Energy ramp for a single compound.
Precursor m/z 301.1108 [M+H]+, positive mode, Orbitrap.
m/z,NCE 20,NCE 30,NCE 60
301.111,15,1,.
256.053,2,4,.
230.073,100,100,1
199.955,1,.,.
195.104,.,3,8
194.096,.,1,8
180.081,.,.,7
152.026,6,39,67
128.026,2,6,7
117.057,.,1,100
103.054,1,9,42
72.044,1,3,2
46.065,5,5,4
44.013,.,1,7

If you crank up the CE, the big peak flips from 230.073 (C14H13ClN+) to 117.057 (C8H7N+).
fragments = 230.073 C14H13ClN+, 152.026 C8H7ClN+, 117.057 C8H7N+, 103.054 C8H7+
formula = C17H17ClN2O
smiles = c1c(Cl)ccc2c1C(C)(c1ccccc1)OC(=NCC)N2
